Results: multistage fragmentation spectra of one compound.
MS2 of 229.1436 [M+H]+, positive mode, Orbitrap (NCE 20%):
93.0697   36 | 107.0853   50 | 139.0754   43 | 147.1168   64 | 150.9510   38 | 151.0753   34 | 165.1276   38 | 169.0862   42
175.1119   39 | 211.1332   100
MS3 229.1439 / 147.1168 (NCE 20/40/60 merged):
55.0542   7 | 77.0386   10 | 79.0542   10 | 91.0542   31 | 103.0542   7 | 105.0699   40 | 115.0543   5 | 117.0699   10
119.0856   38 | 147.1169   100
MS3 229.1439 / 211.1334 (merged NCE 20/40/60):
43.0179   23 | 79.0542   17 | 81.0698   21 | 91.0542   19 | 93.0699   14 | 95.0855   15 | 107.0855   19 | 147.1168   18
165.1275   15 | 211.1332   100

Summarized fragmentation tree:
C12H21O4+, minus CH6O4 gives C11H15+
C12H21O4+, minus H2O gives C12H19O3+
Q: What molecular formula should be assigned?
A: C12H20O4
Q: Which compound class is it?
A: Fatty alcohols
Q: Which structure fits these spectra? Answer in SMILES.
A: CC1=C(CCCCC(O)C(C)O)COC1=O
